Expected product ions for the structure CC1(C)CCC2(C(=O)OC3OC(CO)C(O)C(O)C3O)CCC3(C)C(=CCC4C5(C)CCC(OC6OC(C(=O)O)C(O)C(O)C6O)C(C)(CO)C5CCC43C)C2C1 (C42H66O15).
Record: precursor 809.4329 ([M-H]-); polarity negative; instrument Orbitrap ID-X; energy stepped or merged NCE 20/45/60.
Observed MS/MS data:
57.0342 100 C3H5O-
59.0135 123 C2H3O2-
71.0135 241 C3H3O2-
72.9927 81 C2HO3-
75.0084 999 C2H3O3-
85.0292 890 C4H5O2-
87.0085 116 C3H3O3-
95.0135 56 C5H3O2-
99.0084 145 C4H3O3-
113.0241 987 C5H5O3-
115.0034 60 C4H3O4-
129.0189 62 C5H5O4-
157.0137 97 C6H5O5-
471.3460 129 C30H47O4-
809.4332 69 C42H65O15-
